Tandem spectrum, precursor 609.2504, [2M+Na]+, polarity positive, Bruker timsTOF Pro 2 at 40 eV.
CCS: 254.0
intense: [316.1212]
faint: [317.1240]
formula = C13H19N5OS
